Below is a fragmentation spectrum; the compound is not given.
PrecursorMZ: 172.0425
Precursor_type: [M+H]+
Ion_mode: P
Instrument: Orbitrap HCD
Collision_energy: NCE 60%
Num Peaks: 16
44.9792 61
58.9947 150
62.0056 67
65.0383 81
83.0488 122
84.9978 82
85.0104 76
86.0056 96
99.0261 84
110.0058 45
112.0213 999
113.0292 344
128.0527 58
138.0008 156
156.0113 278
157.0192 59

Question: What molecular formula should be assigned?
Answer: C7H9NO2S
Question: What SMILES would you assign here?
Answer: OC(=O)c1scnc1C(C)C
